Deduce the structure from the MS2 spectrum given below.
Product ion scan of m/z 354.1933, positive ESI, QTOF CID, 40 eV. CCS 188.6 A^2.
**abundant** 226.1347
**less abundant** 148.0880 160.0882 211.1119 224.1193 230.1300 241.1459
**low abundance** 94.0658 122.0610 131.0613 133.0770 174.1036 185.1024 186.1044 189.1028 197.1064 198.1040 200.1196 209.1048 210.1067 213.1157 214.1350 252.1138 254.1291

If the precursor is [M+H]+, then M = 354.1933 - 1.0073 = 353.1860 Da.
Mass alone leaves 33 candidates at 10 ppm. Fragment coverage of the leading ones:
C10H25FN9O2P +2.1 ppm, 99%
C19H23N5O2 +2.4 ppm, 99%
C14H21F2N9 -7.9 ppm, 96%
C17H22F3N5 +9.3 ppm, 96%
Same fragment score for C19H23N5O2 and C10H25FN9O2P; reported formula C19H23N5O2 (error +2.4 ppm, RDBE 11).
Interpretation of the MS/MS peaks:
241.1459 C14H17N4+, loss of C5H7NO2
230.1300 C13H16N3O+, loss of C6H8N2O
226.1347 C14H16N3+, loss of C5H8N2O2
224.1193 C14H14N3+, loss of C5H10N2O2
198.1040 C12H12N3+, loss of C7H12N2O2
160.0882 C9H10N3+, loss of C10H14N2O2
148.0880 C8H10N3+, loss of C11H14N2O2
Bond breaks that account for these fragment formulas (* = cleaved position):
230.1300 *C1(O)CCCN(c2nc(C)cc(C)c2C#N)C1
226.1347 *CC1(*)CCCN(c2nc(C)cc(C)c2C#N)C1
224.1193 *CC1(*)CCCN(c2nc(C)cc(C)c2C#N)C1
198.1040 *CCCN(C*)c1nc(C)cc(C)c1C#N
Pretty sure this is c1(C#N)c(C)cc(C)nc1N1CCCC(O)(Cc2nc(C3CC3)no2)C1 - formula checks out as C19H23N5O2.
